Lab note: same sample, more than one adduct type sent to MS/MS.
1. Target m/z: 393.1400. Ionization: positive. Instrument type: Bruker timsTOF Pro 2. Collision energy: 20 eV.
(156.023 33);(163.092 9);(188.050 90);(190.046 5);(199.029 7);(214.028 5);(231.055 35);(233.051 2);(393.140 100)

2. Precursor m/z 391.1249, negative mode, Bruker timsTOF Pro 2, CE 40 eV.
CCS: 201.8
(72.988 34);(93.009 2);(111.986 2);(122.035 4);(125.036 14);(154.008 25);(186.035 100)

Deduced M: 392.1327 from 393.1400 as [M+H]+, 392.1322 from 391.1249 as [M-H]-.
Question: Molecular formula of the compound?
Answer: C18H21FN4O3S
Question: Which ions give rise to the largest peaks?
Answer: from the [M-H]- precursor, 154.008 C5H4N3OS-
Question: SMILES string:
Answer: c1(F)ccc(C2(NC(=O)Nc3nnc(CCC(=O)OC)s3)CCCC2)cc1
